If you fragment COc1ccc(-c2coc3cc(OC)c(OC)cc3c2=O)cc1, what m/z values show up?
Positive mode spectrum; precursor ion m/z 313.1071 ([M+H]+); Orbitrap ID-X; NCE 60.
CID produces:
abundant (>30%):
213.091 241.086 269.081 297.076
less abundant (5-30%):
121.064 211.075 227.070 239.070 252.078 255.065 257.117 270.089
